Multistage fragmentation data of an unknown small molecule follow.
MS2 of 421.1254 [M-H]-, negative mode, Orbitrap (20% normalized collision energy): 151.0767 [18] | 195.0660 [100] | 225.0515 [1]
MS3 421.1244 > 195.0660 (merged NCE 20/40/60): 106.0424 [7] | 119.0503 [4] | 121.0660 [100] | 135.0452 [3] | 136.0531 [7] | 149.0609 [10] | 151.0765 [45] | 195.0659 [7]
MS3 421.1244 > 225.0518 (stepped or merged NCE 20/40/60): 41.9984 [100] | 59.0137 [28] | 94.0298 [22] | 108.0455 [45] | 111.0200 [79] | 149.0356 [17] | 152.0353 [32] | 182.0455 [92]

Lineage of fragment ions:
C19H21N2O9- -(C9H10N2O5)-> C10H11O4-
C19H21N2O9- -(C10H12O4)-> C9H9N2O5-
Question: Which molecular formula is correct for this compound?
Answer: C19H22N2O9
Question: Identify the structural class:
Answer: Nucleosides, nucleotides, and analogues / Pyrimidine nucleosides
Question: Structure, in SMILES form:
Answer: COc1cc(C)c(C(=O)OC2C(O)C(CO)OC2n2ccc(=O)[nH]c2=O)c(OC)c1
Question: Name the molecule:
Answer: kipukasin E
Question: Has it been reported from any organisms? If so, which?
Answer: Aspergillus versicolor
